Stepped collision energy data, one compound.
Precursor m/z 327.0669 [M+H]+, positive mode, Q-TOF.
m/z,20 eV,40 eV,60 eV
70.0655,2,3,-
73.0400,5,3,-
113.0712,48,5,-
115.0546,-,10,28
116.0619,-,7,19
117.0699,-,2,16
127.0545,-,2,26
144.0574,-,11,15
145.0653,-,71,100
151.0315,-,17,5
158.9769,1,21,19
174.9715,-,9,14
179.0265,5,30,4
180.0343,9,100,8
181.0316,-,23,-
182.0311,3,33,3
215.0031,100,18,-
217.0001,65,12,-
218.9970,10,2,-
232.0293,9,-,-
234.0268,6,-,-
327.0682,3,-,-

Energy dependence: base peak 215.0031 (C10H9Cl2O+) at low CE -> 145.0653 (C10H9O+) at high CE.
formula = C15H16Cl2N2O2
name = 3-(but-3-yn-1-yl)-1-(8,9-dichloro-2,3,4,5-tetrahydro-1-benzoxepin-5-yl)urea
smiles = C#CCCNC(=O)NC1CCCOc2c1ccc(Cl)c2Cl
